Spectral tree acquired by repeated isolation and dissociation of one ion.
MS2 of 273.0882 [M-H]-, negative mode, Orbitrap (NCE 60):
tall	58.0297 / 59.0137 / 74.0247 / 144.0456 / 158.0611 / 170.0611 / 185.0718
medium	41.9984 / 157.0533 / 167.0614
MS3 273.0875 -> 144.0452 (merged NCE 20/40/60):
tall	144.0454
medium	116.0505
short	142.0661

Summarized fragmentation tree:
C14H13N2O4- -(C5H7NO3)-> C9H6NO-
Question: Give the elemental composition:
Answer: C14H14N2O4
Question: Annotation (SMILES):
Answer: c1(=O)ccccc2[nH]cc(CC(NC(C)=O)C(=O)O)c12
